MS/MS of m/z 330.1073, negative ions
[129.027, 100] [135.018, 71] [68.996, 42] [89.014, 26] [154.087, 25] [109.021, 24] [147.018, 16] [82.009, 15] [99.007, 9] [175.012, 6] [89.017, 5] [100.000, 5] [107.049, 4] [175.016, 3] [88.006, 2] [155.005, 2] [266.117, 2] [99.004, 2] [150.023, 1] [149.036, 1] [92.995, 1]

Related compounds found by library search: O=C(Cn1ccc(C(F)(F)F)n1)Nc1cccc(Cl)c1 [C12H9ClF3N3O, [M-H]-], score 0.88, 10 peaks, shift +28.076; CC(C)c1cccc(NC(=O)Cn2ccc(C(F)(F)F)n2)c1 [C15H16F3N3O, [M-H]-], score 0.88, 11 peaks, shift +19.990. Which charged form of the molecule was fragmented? [M-H]-. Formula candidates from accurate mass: C14H16F3N3O3 (+0.6 ppm), C10H23FN3O4PS (+4.5 ppm), C15H23FNO2PS (-7.7 ppm), C10H12F3N9O (+8.7 ppm), C11H20F3N3O3S (-9.6 ppm); 58 CHNOPSFCl formulas within 10 ppm. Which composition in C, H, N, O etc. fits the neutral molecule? C14H16F3N3O3. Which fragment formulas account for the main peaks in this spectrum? 154.087 C8H12NO2-, 147.018 C5H2F3N2-, 135.018 C4H2F3N2-, 129.027 C5H3F2N2-, 109.021 C5H2FN2-, 100.000 C4F2N-, 89.014 C5HN2-, 68.996 CF3-. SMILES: C1CN(C(=O)Cn2ccc(C(F)(F)F)n2)CCC12CC2C(=O)O. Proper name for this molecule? 6-{2-[3-(trifluoromethyl)-1H-pyrazol-1-yl]acetyl}-6-azaspiro[2.5]octane-1-carboxylic acid. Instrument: Bruker timsTOF Pro 2. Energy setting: 60 eV. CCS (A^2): 170.8.
